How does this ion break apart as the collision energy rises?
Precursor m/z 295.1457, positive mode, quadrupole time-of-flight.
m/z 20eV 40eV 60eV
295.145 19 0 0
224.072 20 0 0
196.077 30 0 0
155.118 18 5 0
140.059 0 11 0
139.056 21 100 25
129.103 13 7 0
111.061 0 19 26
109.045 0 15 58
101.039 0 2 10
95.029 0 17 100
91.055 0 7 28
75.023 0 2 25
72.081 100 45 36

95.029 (C6H4F+) becomes the base peak at high energy, while 72.081 (C4H10N+) holds that role at low energy.
1. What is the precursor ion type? [M+H]+
2. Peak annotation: 224.072 C11H11FNO3+; 196.077 C10H11FNO2+; 155.118 C8H15N2O+; 139.056 C8H8FO+; 129.103 C6H13N2O+; 111.061 C7H8F+; 109.045 C7H6F+; 101.039 C8H5+
3. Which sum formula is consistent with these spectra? C15H19FN2O3
4. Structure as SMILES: C(NC(=O)C(C)Oc1cccc(F)c1)C(=O)N1CCCC1
